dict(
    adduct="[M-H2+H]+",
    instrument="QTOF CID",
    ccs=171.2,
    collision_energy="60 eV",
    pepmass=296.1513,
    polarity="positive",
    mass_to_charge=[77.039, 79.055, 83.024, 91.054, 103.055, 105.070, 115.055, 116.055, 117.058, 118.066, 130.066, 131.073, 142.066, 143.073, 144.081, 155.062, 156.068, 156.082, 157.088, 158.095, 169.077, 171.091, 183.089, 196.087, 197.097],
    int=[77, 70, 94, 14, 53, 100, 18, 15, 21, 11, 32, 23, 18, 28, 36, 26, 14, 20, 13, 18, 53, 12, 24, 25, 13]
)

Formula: C16H19N5O
Name: 1-(2,5-dimethylphenyl)-5-methyl-N-[(3-methyl-1,2,4-oxadiazol-5-yl)methyl]-1H-pyrazol-4-amine
Smiles: Cc1ccc(C)c(-n2ncc(NCc3nc(C)no3)c2C)c1
